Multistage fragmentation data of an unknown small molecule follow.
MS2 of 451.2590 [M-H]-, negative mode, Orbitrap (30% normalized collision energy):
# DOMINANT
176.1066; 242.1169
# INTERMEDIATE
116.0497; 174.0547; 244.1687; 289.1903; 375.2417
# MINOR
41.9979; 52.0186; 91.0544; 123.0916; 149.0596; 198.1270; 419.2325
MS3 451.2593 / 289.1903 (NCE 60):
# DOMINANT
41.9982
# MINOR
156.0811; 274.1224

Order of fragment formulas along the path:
C27H35N2O4-, minus C10H10O2 gives C17H25N2O2-
Molecular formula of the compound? C27H36N2O4. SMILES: c1(C(C)(C)C)ccc(C(=O)NC(CC(C)C)C(=O)NC(Cc2ccccc2)C(=O)OC)cc1.
